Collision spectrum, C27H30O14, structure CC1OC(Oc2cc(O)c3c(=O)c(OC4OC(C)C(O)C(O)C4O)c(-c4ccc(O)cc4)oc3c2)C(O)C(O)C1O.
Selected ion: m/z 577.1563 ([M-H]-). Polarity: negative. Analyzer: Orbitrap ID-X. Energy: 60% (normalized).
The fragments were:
169.0658 (5), 185.0603 (3), 189.0555 (3), 213.0552 (7), 227.0343 (6), 229.0499 (3), 255.0289 (42, C14H7O5-), 257.0446 (5, C14H9O5-), 283.0237 (100, C15H7O6-), 284.0311 (3, C15H8O6-), 285.0392 (69, C15H9O6-)
